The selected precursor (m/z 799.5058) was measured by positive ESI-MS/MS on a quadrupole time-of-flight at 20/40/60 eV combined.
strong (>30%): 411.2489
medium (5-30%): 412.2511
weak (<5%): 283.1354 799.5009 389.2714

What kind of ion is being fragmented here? [2M+Na]+
Enter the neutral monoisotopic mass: 388.2587
Molecular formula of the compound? C20H32N6O2
Molecular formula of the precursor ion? C40H64N12NaO4+
Identify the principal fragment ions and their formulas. 411.2489 C20H32N6NaO2+
Compute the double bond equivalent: 8
